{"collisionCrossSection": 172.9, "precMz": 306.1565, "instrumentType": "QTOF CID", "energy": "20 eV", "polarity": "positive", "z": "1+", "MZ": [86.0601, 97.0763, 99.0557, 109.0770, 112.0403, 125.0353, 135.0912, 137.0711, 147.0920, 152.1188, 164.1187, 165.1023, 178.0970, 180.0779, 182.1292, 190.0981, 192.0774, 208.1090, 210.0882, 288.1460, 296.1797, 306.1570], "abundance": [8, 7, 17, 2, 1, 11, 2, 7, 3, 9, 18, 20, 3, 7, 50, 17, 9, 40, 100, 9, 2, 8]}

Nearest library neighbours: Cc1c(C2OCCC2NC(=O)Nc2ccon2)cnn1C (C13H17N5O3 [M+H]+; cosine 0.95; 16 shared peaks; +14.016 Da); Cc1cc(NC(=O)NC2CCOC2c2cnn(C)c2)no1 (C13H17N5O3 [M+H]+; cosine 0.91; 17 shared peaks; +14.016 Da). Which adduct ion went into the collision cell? [M+H]+. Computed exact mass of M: 305.1488. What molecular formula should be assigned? C14H19N5O3. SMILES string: n1cc(C2OCCC2NC(=O)Nc2nocc2C)c(C)n1C. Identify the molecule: 1-[(2R,3S)-2-(1,5-dimethyl-1H-pyrazol-4-yl)oxolan-3-yl]-3-(4-methyl-1,2-oxazol-3-yl)urea.
